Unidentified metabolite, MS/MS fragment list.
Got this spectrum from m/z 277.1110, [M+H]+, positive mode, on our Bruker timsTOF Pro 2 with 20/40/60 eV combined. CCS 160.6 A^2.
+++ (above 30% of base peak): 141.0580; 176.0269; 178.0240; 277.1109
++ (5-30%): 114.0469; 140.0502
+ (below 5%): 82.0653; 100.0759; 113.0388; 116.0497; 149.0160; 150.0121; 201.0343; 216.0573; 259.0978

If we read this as [M+H]+, the neutral should be 277.1110 - 1.0073 = 276.1037 Da.
Taking C15H17ClN2O from the 26 candidates at 10 ppm (+2.8 ppm error, RDBE 8).
Peak-by-peak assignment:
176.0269 C10H7ClN+, loss of C5H11NO
141.0580 C10H7N+, loss of C5H11ClNO
140.0502 C10H6N+, loss of C5H12ClNO
Substructures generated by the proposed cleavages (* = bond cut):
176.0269 *Cc1cc(Cl)cc2cccnc12
141.0580 *Cc1cc(*)cc2cccnc12
140.0502 *Cc1cc(*)cc2cccnc12
Name: 1-[(6-chloroquinolin-8-yl)methyl]piperidin-4-ol; Formula: C15H17ClN2O; SMILES: OC1CCN(Cc2cc(Cl)cc3cccnc23)CC1
